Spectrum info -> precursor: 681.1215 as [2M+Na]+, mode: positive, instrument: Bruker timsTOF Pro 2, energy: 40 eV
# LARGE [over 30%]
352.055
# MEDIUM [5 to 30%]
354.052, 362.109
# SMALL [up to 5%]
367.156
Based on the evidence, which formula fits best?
C16H15N3OS2
Assign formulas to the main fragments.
352.055 C16H15N3NaOS2+
